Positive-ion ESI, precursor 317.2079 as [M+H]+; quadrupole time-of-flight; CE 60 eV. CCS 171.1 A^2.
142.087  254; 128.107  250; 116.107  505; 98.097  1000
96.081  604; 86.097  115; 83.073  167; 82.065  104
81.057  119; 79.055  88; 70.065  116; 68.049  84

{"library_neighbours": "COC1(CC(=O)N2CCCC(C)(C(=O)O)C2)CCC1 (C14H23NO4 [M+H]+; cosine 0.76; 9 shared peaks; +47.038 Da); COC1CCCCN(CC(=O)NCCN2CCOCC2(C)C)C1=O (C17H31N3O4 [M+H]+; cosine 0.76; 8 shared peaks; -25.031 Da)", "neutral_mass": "316.1998", "candidate_formulas": "C21H26F2 (+1.2 ppm), C15H28N2O5 (+2.5 ppm), C10H26F2N6O3 (-8.9 ppm), C18H30F2S (-9.5 ppm); 15 CHNOPSFCl formulas within 10 ppm", "formula": "C15H28N2O5", "fragments": "142.087 C7H12NO2+, 128.107 C7H14NO+, 116.107 C6H14NO+, 98.097 C6H12N+, 96.081 C6H10N+, 83.073 C5H9N+, 81.057 C5H7N+, 70.065 C4H8N+", "smiles": "COC1CCCCN(CC(=O)N(C)CC(C)(CO)CO)C1=O", "name": "N-[3-hydroxy-2-(hydroxymethyl)-2-methylpropyl]-2-(3-methoxy-2-oxoazepan-1-yl)-N-methylacetamide"}
